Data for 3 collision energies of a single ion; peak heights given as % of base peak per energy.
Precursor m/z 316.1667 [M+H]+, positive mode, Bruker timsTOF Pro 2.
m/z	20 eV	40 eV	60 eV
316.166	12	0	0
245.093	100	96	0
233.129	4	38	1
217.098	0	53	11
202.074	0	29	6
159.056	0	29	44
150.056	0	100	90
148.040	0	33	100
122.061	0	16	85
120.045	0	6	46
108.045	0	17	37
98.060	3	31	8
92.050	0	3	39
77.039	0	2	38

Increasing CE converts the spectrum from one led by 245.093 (C13H13N2O3+) to one led by 148.040 (C8H6NO2+).
fragments	245.093 C13H13N2O3+, 233.129 C13H17N2O2+, 217.098 C12H13N2O2+, 202.074 C11H10N2O2+, 159.056 C9H7N2O+, 150.056 C8H8NO2+, 148.040 C8H6NO2+, 122.061 C7H8NO+
formula	C17H21N3O3
name	2-methoxy-N-[(5-methyl-1,2-oxazol-3-yl)methyl]-5-(pyrrolidine-1-carbonyl)aniline
smiles	COc1ccc(C(=O)N2CCCC2)cc1NCc1cc(C)on1
